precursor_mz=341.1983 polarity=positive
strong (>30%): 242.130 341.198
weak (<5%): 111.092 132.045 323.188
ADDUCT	[M+H]+
FORMULA	C19H24N4O2
FRAGMENTS	242.130 C14H16N3O+, 132.045 C8H6NO+, 111.092 C6H11N2+
SMILES	CCc1cc(C(=O)Nc2cccc(CN3CCCCC3=O)c2)n(C)n1
INSTRUMENT	Bruker timsTOF Pro 2
COLLISION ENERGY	20 eV
CCS	175.7
